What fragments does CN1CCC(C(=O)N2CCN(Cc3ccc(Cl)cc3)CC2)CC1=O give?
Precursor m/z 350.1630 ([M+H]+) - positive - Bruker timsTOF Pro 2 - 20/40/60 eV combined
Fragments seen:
# strong (>30%)
350.164 [C18H25ClN3O2+] 140.071 [C7H10NO2+] 125.016 [C7H6Cl+]
# medium (5-30%)
112.076 [C6H10NO+] 89.039 [C7H5+]
# weak (<5%)
99.000
Ion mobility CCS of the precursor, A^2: 178.2
